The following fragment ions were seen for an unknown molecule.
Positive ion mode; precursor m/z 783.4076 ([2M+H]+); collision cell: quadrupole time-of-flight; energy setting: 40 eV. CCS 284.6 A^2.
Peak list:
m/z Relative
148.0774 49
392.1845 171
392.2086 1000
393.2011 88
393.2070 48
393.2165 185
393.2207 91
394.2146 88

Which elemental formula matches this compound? C22H25N5O2
Inferred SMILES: CC(=O)NC(Cc1nc(-c2ccc(N3CCCCC3)nc2)no1)c1ccccc1
